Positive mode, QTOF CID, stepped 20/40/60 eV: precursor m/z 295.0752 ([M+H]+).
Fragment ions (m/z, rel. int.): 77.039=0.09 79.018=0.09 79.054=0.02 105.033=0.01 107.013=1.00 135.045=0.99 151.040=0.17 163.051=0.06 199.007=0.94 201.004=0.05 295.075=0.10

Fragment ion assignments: 199.007 C8H7O4S+; 135.045 C8H7O2+; 107.013 C6H3O2+; 79.018 C5H3O+; 77.039 C6H5+. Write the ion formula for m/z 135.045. C8H7O2+. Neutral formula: C13H14N2O4S. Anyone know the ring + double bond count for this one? 8. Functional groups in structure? benzene ring, pyrazole. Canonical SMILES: Cc1cc(C)n(S(=O)(=O)c2ccc3c(c2)OCCO3)n1.
